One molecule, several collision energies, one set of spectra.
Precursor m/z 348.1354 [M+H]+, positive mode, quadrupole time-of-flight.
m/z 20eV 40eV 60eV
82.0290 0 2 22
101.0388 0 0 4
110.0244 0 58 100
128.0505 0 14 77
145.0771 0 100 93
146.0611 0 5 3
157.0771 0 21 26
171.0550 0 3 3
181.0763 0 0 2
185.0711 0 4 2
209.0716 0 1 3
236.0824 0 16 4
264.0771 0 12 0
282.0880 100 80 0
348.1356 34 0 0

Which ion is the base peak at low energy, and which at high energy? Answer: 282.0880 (C15H12N3O3+) and 110.0244 (C5H4NO2+), respectively.
Anyone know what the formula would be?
C20H17N3O3
Which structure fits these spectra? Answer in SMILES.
O=C(CN1C(=O)C2C3C=CC(C3)C2C1=O)Nc1ccc2ccccc2n1
